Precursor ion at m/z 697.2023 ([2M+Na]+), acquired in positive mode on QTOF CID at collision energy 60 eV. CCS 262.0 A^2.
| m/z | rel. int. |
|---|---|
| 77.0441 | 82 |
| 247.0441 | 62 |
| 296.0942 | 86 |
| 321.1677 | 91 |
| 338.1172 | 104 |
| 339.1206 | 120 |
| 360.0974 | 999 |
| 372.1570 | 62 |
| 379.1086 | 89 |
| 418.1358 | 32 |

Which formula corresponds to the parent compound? C13H18F3N3O2S
Precursor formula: C26H36F6N6NaO4S2+
